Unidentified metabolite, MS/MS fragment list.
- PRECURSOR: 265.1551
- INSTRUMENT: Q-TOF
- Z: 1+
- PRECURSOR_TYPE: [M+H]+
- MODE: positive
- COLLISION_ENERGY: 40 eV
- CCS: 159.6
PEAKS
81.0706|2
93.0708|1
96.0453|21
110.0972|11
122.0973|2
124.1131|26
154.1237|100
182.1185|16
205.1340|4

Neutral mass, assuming [M+H]+: 265.1551 - 1.0073 = 264.1478 Da.
The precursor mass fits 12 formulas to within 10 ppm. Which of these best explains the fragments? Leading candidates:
C14H20N2O3 +1.6 ppm, 100%
C11H21FN2O4 -2.7 ppm, 76%
C9H21ClN6O +4.9 ppm, 85%
C8H21N6O2P +5.5 ppm, 100%
C7H17FN8O2 +7.5 ppm, 31%
Result: C14H20N2O3 (+1.6 ppm, RDBE 6). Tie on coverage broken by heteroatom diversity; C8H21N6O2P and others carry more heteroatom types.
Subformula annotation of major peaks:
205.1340 C12H17N2O+, loss of C2H4O2
182.1185 C10H16NO2+, loss of C4H5NO
154.1237 C9H16NO+, loss of C5H5NO2
124.1131 C8H14N+, loss of C6H7NO3
110.0972 C7H12N+, loss of C7H9NO3
96.0453 C5H6NO+, loss of C9H15NO2
Candidate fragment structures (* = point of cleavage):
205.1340 *C1C2CCCC2CN1Cc1ncc(C)o1
182.1185 *CN1CC2CCCC2C1C(=O)OC
154.1237 *CN1CC2CCCC2C1C(*)=O
124.1131 *CN1CC2CCCC2C1*
Identified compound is methyl 2-[(5-methyl-1,3-oxazol-2-yl)methyl]-octahydrocyclopenta[c]pyrrole-1-carboxylate; C14H20N2O3; C1CCC2C1CN(Cc1ncc(C)o1)C2C(=O)OC
